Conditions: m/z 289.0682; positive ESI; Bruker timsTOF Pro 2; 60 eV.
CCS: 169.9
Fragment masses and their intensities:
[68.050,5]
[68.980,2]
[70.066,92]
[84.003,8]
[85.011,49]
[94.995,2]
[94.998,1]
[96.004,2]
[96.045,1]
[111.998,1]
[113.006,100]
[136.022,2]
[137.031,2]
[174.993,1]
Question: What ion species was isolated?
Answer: [M+H]+
Question: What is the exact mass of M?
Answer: 288.0602
Question: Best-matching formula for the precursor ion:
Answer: C11H17N2O3S2+
Question: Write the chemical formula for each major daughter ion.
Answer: 85.011 C4H5S+, 84.003 C4H4S+, 70.066 C4H8N+, 68.050 C4H6N+
Question: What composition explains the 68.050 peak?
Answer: C4H6N+
Question: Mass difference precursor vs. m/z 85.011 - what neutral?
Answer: C7H12N2O3S
Question: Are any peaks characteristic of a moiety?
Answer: 70.066 = pyrrolinium (proline/pyrrolidine immonium)
Question: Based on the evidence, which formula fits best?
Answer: C11H16N2O3S2
Question: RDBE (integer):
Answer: 5
Question: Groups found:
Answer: amide, secondary amine, pyrrolidine, thiophene
Question: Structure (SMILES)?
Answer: CS(=O)(=O)c1ccc(CNC(=O)C2CCCN2)s1
